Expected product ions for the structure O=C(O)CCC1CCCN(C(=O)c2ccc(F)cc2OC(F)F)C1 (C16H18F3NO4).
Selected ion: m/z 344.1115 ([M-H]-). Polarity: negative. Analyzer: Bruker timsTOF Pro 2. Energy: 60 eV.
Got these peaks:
m/z 111.0259: 100
m/z 110.0176: 24 "C6H3FO-"
m/z 156.1037: 22 "C8H14NO2-"
m/z 91.0192: 14 "C6H3O-"
m/z 250.1248: 9 "C14H17FNO2-"
m/z 136.0201: 4 "C7H3FNO-"
m/z 222.0947: 3
m/z 139.0197: 3 "C7H4FO2-"
Collision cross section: 169.0
